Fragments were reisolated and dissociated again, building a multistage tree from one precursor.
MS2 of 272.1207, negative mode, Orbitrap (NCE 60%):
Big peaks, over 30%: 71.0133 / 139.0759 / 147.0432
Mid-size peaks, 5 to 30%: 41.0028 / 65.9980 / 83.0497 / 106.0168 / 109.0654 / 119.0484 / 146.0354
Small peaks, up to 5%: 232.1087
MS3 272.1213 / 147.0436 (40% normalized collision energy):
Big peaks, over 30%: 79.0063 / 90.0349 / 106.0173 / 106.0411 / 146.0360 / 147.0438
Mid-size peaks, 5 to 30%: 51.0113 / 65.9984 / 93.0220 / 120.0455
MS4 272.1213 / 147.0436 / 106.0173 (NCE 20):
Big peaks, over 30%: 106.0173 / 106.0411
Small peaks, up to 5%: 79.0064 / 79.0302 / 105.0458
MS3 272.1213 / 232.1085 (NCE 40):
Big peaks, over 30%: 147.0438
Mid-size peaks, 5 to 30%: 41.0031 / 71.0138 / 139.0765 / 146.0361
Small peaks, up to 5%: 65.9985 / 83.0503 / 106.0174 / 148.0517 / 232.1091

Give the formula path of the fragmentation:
C12H16F2N3O2-, minus C5H11F2O gives C7H5N3O-, minus C2H3N gives C5H2N2O-
C12H16F2N3O2-, minus F2H2 gives C12H14N3O2-
{"adduct": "[M-H]-", "formula": "C12H17F2N3O2", "smiles": "Cc1[nH]nc(C(F)F)c1NC(=O)CC1CCOCC1"}
